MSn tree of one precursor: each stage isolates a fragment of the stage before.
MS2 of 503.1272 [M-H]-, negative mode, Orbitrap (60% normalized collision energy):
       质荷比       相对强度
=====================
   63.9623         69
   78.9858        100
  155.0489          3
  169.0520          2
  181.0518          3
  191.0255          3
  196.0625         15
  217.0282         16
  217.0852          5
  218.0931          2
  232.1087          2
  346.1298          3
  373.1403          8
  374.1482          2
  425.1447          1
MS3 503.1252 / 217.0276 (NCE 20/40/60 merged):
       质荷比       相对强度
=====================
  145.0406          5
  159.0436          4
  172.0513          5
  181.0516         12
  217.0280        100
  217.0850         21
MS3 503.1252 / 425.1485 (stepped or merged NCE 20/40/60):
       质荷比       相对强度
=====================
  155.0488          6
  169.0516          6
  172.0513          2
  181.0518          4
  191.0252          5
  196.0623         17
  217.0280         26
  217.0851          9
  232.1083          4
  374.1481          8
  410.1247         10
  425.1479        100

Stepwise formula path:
C22H24ClN6O4S-, minus CH2O2S gives C21H22ClN6O2-
Anyone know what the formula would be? C22H25ClN6O4S
Structure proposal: COc1cc(N2CCOCC2)ccc1Nc1ncc(Cl)c(Nc2ccccc2NS(C)(=O)=O)n1
